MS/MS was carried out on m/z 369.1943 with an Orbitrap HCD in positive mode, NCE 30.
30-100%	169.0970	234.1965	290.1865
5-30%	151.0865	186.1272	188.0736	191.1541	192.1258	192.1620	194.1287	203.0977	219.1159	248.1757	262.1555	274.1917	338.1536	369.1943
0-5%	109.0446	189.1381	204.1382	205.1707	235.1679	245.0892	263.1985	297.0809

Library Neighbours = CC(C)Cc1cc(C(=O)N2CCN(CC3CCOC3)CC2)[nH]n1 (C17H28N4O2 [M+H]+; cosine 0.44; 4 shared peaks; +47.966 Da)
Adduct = [M+H]+
Candidate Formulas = C15H30FN2O5P (-1.7 ppm), C15H30F2N4S2 (-2.6 ppm), C17H28N4O3S (-3.2 ppm); 26 CHNOPSFCl formulas within 5 ppm
Formula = C17H28N4O3S
Fragments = 290.1865 C16H24N3O2+, 248.1757 C14H22N3O+, 234.1965 C14H24N3+, 192.1258 C11H16N2O+, 151.0865 C8H11N2O+
Smiles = CN=S1(=O)CCC2(CC1)CN(C(=O)c1nc[nH]c1C(C)(C)C)CCO2
